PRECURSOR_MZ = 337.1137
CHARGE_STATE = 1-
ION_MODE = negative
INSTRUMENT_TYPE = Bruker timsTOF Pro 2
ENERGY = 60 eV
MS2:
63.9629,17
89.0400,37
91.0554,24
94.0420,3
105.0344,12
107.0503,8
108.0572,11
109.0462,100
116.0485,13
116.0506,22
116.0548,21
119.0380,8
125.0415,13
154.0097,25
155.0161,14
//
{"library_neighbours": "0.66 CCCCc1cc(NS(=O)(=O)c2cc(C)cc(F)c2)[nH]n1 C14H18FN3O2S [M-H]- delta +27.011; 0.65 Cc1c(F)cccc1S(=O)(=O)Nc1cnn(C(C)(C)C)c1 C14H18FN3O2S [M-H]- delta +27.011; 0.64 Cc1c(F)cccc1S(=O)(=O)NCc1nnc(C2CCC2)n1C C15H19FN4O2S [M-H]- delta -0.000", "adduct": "[M-H]-", "formula": "C15H19FN4O2S", "name": "N-[(5-cyclobutyl-4-methyl-4H-1,2,4-triazol-3-yl)methyl]-2-fluoro-6-methylbenzene-1-sulfonamide", "smiles": "Cc1cccc(F)c1S(=O)(=O)NCc1nnc(C2CCC2)n1C"}
